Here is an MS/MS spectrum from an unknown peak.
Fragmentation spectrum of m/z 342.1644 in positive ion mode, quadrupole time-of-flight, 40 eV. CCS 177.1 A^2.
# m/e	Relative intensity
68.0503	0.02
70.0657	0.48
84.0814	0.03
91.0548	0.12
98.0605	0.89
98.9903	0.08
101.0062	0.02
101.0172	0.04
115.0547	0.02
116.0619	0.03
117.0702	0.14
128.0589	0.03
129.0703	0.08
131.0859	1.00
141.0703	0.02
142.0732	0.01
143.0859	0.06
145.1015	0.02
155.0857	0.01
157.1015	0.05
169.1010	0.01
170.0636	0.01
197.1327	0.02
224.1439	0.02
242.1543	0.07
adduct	[M+H]+
neutral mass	341.1562
precursor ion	C19H24N3OS+
formula	C19H23N3OS
smiles	Cc1nnsc1C(=O)N1CCCC1CC1CCCc2ccccc21
name	4-methyl-5-{2-[(1,2,3,4-tetrahydronaphthalen-1-yl)methyl]pyrrolidine-1-carbonyl}-1,2,3-thiadiazole
